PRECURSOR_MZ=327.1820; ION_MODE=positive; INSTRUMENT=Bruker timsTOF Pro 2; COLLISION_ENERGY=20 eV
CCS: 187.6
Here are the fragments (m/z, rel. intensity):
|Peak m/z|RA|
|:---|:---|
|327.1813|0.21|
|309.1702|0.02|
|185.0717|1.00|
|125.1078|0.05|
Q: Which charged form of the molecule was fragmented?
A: [M+H]+
Q: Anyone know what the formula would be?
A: C18H22N4O2
Q: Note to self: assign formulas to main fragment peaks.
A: 185.0717 C11H9N2O+; 125.1078 C7H13N2+
Q: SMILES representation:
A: Cc1ccccc1-n1cc(C(=O)NC2CCC(=O)NC2(C)C)cn1
Q: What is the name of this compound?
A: N-(2,2-dimethyl-6-oxopiperidin-3-yl)-1-(2-methylphenyl)-1H-pyrazole-4-carboxamide
